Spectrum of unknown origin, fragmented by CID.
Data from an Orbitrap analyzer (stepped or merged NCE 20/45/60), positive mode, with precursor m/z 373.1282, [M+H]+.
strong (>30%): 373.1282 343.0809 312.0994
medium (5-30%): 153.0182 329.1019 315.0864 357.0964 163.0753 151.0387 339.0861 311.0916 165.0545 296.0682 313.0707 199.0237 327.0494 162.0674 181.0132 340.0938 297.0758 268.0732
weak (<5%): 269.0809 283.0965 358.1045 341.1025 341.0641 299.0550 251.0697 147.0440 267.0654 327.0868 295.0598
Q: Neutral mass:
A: 372.1209
Q: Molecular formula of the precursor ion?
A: C20H21O7+
Q: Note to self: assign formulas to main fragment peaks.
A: 343.0809 C18H15O7+, 312.0994 C18H16O5+, 153.0182 C7H5O4+
Q: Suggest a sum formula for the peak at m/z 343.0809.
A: C18H15O7+
Q: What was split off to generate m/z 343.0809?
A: C2H6
Q: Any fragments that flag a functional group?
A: 153.0182 = flavonoid A-ring RDA ion (1,3A+)
Q: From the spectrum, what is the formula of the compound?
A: C20H20O7
Q: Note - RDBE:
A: 11
Q: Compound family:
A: Flavonoids / O-methylated flavonoids
Q: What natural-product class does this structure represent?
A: Shikimates and Phenylpropanoids / Flavonoids
Q: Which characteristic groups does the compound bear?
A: methoxy, benzene ring
Q: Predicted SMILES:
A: COc1ccc(-c2cc(=O)c3c(OC)c(OC)c(OC)cc3o2)cc1OC
Q: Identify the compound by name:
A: Sinensetin
